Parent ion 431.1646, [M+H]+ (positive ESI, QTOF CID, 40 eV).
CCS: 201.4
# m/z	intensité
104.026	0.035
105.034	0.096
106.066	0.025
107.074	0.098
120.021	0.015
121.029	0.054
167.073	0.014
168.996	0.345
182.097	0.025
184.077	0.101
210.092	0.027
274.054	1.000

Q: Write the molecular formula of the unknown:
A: C22H26N2O5S
Q: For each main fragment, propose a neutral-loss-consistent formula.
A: 274.054 C14H12NO3S+; 184.077 C12H10NO+; 168.996 C7H5O3S+
Q: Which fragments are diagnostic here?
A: 105.034 = benzoyl
Q: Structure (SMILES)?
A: CCOC(=O)C1CCN(C(=O)c2cccc(S(=O)(=O)N(C)c3ccccc3)c2)CC1
